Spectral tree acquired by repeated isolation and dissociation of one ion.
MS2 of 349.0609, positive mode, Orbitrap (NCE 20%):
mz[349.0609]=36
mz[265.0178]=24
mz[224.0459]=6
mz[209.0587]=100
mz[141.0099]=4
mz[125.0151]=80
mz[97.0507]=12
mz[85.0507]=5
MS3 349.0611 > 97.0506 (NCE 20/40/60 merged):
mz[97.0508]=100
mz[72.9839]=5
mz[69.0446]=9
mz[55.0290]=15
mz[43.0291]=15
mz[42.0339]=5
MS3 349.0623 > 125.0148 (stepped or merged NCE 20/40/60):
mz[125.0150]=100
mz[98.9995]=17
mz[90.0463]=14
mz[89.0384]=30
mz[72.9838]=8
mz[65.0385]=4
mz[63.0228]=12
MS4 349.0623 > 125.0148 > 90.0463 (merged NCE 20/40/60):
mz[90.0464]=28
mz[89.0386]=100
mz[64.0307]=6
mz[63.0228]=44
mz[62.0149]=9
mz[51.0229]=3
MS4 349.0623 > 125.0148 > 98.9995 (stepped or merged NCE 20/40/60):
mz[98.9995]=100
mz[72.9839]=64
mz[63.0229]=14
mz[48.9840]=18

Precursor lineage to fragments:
C16H15Cl2N4O+ -(C13H10Cl2O)-> C3H5N4+
C16H15Cl2N4O+ -(C9H9ClN4O)-> C7H6Cl+ -(Cl)-> C7H6+
C16H15Cl2N4O+ -(C9H9ClN4O)-> C7H6Cl+ -(C2H2)-> C5H4Cl+
1. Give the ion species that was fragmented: [M+H]+
2. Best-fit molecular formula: C16H14Cl2N4O
3. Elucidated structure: Clc1ccc(OCc2ccccc2Cl)c(CNc2ncn[nH]2)c1
